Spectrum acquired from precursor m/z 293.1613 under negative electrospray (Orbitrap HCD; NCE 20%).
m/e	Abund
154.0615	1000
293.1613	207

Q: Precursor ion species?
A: [M-H]-
Q: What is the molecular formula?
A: C14H22N4O3
Q: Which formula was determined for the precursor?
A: C14H21N4O3-
Q: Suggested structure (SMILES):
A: COC(=O)c1cc(NC(=O)NCC2(C(C)C)CC2)n(C)n1
